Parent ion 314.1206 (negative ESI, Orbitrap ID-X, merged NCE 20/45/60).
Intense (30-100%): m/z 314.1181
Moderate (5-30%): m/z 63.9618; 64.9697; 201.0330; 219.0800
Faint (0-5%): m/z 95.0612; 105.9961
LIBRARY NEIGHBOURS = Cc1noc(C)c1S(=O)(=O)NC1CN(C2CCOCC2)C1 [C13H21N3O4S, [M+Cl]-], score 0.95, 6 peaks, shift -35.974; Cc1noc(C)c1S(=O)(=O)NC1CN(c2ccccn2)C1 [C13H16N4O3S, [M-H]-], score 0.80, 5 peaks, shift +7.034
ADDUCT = [M-H]-
NEUTRAL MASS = 315.1293
FORMULA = C18H21NO2S
SMILES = c1cc(SC)ccc1C(O)CNC(=O)Cc1cccc(C)c1
